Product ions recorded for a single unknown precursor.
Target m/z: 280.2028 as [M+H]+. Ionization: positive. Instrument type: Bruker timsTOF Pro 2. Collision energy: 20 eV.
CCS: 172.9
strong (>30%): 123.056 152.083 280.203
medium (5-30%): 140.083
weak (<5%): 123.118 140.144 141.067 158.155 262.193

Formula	C15H25N3O2
Smiles	CCc1nc(C(=O)NCC2CCOC2C(C)(C)C)c[nH]1
